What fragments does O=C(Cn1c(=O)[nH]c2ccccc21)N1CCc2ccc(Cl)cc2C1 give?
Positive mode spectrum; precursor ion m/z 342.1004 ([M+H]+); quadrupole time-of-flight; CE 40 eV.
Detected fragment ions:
WEAK (up to 5%): 133.077 159.056
MEDIUM (5 to 30%): 72.045 [C3H6NO+] 96.081 119.061 [C7H7N2+] 168.058 [C9H11ClN+] 195.113 213.124
STRONG (over 30%): 147.056 [C8H7N2O+]
